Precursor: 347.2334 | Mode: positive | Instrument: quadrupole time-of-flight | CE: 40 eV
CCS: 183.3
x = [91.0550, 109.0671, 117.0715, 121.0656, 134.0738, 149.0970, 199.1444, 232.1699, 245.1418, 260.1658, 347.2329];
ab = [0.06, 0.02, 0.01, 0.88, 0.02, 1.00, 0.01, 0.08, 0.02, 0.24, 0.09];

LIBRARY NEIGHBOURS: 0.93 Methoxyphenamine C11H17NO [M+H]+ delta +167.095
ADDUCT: [M+H]+
FORMULA: C20H30N2O3
NEUTRAL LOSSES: C4H9NO (morpholine) to 260.1658
DIAGNOSTIC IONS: 91.0550 = benzyl/tropylium
SMILES: O=C(C1CCCN(CC(C)c2ccc(OC)cc2)C1)N1CCOCC1
